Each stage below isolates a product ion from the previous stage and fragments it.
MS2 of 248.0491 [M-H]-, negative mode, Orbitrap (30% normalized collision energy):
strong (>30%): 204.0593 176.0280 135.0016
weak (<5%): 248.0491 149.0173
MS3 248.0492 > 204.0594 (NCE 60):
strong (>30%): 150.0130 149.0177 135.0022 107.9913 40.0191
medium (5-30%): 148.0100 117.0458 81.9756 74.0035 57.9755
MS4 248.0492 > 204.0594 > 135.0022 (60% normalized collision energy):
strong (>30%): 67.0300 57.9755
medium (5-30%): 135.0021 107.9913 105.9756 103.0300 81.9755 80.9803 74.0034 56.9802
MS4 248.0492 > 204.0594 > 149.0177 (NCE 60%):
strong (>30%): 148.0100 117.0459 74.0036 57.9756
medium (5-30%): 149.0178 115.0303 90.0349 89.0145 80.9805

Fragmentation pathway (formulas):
C11H10N3O2S- -(CO2)-> C10H10N3S- -(C4H7N)-> C6H3N2S-
C11H10N3O2S- -(CO2)-> C10H10N3S- -(C3H5N)-> C7H5N2S-
1. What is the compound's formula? C11H11N3O2S
2. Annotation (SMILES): O=C(O)C1CCCN1c1ncnc2sccc12
